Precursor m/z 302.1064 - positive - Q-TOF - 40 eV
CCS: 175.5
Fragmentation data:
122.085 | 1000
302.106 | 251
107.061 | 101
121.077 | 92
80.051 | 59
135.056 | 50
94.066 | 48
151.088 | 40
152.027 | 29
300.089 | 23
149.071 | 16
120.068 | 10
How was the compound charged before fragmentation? [M+H]+
Neutral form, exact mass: 301.0982
What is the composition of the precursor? C16H17ClN3O+
Exercise: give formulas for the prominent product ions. 135.056 C7H7N2O+; 122.085 C7H10N2+; 80.051 C5H6N+
Annotate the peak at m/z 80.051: C5H6N+
What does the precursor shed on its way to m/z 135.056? C9H10ClN
Which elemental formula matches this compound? C16H16ClN3O
Rings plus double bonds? 10
Which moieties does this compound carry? amide, aniline nitrogen, benzene ring, pyridine, aryl chloride
Deduced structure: CN(C)c1cc(C(=O)N2CCc3c(Cl)cccc32)ccn1
